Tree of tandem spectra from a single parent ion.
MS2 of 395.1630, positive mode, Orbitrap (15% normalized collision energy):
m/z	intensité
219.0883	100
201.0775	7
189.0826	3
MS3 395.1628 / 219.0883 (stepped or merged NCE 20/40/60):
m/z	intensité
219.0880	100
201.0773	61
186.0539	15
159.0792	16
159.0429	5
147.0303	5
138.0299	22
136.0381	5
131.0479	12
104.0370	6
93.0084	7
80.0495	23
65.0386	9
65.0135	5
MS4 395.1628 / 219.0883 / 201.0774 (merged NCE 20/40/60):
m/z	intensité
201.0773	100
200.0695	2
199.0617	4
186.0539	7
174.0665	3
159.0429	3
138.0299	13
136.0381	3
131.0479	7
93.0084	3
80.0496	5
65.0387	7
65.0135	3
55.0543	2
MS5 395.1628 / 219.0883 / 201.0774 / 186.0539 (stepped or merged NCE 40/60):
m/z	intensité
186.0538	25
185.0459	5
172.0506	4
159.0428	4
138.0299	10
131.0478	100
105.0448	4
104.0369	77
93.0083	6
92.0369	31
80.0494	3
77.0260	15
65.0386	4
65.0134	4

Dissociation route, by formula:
C20H20FN6O2+, minus C10H9FN2 gives C10H11N4O2+, minus H2O gives C10H9N4O+, minus CH3 gives C9H6N4O+
What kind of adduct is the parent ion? [M+H]+. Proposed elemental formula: C20H19FN6O2. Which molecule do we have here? Nanatinostat. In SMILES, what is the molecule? O=C(NO)c1cnc(N2CC3C(C2)C3NCc2ccc3cc(F)ccc3n2)nc1.
